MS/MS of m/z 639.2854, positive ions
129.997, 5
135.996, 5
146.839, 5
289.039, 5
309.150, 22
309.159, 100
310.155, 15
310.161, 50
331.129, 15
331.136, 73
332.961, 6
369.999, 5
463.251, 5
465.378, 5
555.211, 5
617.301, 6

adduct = [2M+Na]+
neutral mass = 308.1485
formula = C14H20N4O4
rdbe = 7
smiles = CCc1noc(COC2CN(C(=O)C3CC(=O)N(C)C3)C2)n1
instrument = Bruker timsTOF Pro 2
collision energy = stepped 20/40/60 eV
ccs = 290.1
